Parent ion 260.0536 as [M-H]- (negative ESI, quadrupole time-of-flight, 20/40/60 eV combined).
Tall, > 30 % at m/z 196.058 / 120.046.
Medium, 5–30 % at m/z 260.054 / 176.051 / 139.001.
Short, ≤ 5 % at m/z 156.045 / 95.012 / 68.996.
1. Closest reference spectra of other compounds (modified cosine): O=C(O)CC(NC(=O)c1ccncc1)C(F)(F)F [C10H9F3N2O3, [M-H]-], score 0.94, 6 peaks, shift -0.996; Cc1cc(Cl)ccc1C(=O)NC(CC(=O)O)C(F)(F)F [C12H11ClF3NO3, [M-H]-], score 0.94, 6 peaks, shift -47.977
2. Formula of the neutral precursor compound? C11H10F3NO3
3. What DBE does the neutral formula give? 6
4. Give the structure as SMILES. O=C(O)CC(NC(=O)c1ccccc1)C(F)(F)F
